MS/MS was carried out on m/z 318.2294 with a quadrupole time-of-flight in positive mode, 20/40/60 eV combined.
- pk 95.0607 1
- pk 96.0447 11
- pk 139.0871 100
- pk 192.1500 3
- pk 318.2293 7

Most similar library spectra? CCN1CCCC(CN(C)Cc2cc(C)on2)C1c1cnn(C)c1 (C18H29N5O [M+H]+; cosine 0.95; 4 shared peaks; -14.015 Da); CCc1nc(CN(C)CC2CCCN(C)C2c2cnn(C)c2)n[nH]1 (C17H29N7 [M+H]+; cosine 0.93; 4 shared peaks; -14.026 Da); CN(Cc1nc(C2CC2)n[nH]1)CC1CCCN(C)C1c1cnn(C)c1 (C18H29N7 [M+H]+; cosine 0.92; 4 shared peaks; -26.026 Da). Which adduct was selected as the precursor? [M+H]+. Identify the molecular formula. C17H27N5O. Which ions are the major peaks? 192.1500 C11H18N3+, 139.0871 C7H11N2O+, 96.0447 C5H6NO+. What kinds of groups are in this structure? tertiary amine; piperidine; pyrazole. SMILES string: Cc1cc(CN(C)CC2CCCN(C)C2c2cnn(C)c2)no1.
